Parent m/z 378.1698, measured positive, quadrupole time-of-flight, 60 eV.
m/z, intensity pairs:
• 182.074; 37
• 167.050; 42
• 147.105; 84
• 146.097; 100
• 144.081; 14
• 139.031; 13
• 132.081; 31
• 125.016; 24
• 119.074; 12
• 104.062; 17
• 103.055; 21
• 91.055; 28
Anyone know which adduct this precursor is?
[M+H]+
What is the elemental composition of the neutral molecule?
C18H24ClN5O2
Deduced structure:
CN(C)CC(NC(=O)c1cn(C2CCOCC2)nn1)c1ccc(Cl)cc1
